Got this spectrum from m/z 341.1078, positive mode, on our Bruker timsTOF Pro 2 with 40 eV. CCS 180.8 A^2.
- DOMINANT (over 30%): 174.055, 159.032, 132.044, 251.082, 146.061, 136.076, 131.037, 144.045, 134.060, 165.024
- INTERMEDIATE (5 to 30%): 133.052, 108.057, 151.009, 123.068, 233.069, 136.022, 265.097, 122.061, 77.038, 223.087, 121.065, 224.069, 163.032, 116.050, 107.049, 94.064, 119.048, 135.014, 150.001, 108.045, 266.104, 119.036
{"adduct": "[M+H]+", "formula": "C17H16N4O2S", "name": "1-(4-methoxyphenyl)-N-[2-(methylsulfanyl)phenyl]-1H-1,2,3-triazole-4-carboxamide", "smiles": "COc1ccc(-n2cc(C(=O)Nc3ccccc3SC)nn2)cc1"}
